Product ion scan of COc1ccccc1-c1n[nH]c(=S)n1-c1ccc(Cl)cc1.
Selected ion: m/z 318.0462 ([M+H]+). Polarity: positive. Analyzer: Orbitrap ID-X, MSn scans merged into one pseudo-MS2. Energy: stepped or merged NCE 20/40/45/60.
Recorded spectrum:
abundant (> 30 %): 302.0151 [C14H9ClN3OS+], 318.0463 [C15H13ClN3OS+]
less abundant (5–30 %): 98.9995, 134.0599, 151.0062, 182.9778, 183.9857, 216.0450, 230.0369, 244.0399, 303.0230 [C14H10ClN3OS+]
low abundance (≤ 5 %): 107.0490 [C7H7O+], 125.0025, 133.0522, 150.0245, 152.0135
